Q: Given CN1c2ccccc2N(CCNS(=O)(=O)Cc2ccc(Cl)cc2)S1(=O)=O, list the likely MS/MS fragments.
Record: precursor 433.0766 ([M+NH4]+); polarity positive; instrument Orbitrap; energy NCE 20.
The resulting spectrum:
135.0912 100
352.0880 67
125.0149 31
154.0416 12
